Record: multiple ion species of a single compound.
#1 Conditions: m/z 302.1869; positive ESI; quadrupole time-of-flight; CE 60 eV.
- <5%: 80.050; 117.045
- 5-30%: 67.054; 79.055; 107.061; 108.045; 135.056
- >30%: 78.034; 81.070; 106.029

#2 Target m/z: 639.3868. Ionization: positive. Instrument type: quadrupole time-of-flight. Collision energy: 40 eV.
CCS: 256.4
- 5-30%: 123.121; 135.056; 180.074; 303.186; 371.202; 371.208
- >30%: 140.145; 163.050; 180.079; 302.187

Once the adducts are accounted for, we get 319.1902 from 302.1869 as [M+H-H2O]+, 319.1898 from 639.3868 as [2M+H]+.
Molecular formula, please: C17H25N3O3
Peak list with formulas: from the [M+H-H2O]+ precursor, 135.056 C7H7N2O+, 106.029 C6H4NO+, 81.070 C6H9+, 79.055 C6H7+, 78.034 C5H4N+
In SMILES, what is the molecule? CC(O)(CNC(=O)CNC(=O)c1cccnc1)C1CCCCC1
